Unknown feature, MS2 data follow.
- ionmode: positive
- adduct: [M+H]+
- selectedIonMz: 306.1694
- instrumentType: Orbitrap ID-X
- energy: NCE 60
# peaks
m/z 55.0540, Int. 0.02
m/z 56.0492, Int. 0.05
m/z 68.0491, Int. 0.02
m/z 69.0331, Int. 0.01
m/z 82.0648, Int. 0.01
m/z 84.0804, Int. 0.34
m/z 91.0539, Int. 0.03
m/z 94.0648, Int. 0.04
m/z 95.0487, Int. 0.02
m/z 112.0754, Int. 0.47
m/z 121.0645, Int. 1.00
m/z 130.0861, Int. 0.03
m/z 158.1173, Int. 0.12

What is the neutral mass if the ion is [M+H]+? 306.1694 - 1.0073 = 305.1621 Da.
Filtering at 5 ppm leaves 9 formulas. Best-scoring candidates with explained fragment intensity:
C11H24N5O3P +1.5 ppm, 100%
C17H23NO4 -1.9 ppm, 100%
C10H20FN7O3 +3.1 ppm, 100%
Equal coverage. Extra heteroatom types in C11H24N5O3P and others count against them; C17H23NO4 stands (-1.9 ppm, RDBE 7).
Interpretation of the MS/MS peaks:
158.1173 C8H16NO2+, loss of C9H8O2
130.0861 C6H12NO2+, loss of C11H12O2
121.0645 C8H9O+, loss of C9H15NO3; methoxybenzyl
112.0754 C6H10NO+, loss of C11H14O3
94.0648 C6H8N+, loss of C11H16O4
84.0804 C5H10N+, loss of C12H14O4; tetrahydropyridinium (piperidine type)
56.0492 C3H6N+, loss of C14H18O4
Output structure CCOC(=O)C1CCN(C(=O)Cc2ccc(OC)cc2)CC1, formula C17H23NO4.
